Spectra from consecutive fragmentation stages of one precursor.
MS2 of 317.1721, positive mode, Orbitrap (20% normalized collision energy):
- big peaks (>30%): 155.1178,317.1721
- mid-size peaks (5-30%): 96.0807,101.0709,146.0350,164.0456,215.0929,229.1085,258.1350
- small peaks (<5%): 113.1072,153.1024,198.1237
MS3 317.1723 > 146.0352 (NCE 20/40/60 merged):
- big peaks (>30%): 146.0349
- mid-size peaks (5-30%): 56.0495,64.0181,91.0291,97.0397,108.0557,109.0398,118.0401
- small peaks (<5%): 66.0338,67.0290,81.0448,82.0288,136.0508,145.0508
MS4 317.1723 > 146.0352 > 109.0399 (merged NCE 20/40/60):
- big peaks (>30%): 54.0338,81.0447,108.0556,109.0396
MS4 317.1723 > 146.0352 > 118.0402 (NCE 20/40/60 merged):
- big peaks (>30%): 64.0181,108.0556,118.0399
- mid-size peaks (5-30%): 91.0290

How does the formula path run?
C15H21N6O2+ -(C8H17N3O)-> C7H4N3O+ -(CO)-> C6H4N3+
Q: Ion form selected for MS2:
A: [M+H]+
Q: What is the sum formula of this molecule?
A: C15H20N6O2
Q: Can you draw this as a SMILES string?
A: C(=O)(CN1CCC(NC(=O)c2cnn3cccnc23)CC1)NC
